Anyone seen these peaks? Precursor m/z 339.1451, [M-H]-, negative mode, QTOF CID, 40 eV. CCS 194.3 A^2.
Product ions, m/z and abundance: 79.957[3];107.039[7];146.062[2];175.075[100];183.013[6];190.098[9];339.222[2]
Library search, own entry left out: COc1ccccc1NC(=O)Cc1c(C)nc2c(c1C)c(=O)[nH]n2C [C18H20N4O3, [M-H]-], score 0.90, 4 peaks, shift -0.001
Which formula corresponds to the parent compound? C18H20N4O3
Putative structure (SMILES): COc1ccc(NC(=O)Cc2c(C)nc3c(c2C)c(=O)[nH]n3C)cc1
Molecule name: N-(4-methoxyphenyl)-2-{1,4,6-trimethyl-3-oxo-1H,2H,3H-pyrazolo[3,4-b]pyridin-5-yl}acetamide
